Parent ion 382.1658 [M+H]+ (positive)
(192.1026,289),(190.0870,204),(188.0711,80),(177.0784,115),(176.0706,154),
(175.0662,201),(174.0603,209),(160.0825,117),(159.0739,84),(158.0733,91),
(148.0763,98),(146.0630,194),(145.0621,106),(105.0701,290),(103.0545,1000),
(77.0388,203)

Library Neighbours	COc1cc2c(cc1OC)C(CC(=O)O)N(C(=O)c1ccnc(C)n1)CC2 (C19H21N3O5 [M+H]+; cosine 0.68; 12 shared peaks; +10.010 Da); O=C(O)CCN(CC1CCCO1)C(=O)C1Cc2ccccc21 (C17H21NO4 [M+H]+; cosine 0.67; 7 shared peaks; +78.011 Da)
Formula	C22H23NO5
Precursor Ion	C22H24NO5+
Fragments	192.1026 C11H14NO2+; 190.0870 C11H12NO2+; 105.0701 C8H9+; 103.0545 C8H7+; 77.0388 C6H5+
Smiles	c12cc(OC)c(OC)cc1CCN(C(=O)C1Cc3ccccc31)C2CC(=O)O
Instrument	Bruker timsTOF Pro 2
Collision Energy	60 eV
Ccs	193.8
